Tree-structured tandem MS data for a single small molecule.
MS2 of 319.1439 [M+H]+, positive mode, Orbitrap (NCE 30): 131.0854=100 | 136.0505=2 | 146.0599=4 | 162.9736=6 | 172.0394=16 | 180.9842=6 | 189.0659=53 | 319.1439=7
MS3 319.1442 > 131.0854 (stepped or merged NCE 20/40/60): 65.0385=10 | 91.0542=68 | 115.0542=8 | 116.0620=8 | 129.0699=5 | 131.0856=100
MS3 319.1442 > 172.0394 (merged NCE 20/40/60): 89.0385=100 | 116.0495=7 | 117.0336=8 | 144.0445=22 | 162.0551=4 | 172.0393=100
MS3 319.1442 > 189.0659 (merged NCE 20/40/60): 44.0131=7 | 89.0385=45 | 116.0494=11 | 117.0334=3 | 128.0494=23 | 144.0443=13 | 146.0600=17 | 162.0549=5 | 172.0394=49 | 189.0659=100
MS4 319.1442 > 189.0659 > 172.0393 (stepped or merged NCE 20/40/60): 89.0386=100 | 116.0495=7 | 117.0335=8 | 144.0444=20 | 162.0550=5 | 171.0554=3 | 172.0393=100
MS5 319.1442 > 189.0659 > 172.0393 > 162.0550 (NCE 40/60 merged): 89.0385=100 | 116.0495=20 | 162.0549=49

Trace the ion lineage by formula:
C20H19N2O2+ -(C10H8N2O2)-> C10H11+
C20H19N2O2+ -(C10H13N)-> C10H6NO2+
C20H19N2O2+ -(C10H10)-> C10H9N2O2+ -(H3N)-> C10H6NO2+
Q: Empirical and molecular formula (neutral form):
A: C20H18N2O2
Q: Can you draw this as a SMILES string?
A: CC1Cc2ccccc2C1NC(=O)c1c[nH]c(=O)c2ccccc12
